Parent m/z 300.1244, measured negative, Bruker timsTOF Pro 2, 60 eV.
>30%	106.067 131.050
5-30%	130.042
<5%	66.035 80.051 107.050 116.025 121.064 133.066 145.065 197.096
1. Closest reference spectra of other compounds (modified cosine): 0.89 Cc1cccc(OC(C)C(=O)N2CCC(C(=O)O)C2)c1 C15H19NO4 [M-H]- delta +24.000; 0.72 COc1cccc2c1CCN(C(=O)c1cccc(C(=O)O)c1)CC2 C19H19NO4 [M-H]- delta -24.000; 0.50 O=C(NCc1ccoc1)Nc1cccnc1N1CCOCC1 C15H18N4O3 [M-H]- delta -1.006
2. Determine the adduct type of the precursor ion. [M-H]-
3. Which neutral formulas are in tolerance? C17H19NO4 (+0.9 ppm), C14H20FNO5 (-2.9 ppm), C9H24ClN5O2S (-7.5 ppm), C15H18F3NO2 (+9.0 ppm); 32 CHNOPSFCl formulas within 10 ppm
4. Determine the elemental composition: C17H19NO4
5. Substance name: rac-(3aR,6aR)-5-[(5-methyl-1-benzofuran-2-yl)methyl]-hexahydro-1H-furo[3,4-c]pyrrole-3a-carboxylic acid
6. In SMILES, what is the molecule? Cc1ccc2oc(CN3CC4COCC4(C(=O)O)C3)cc2c1
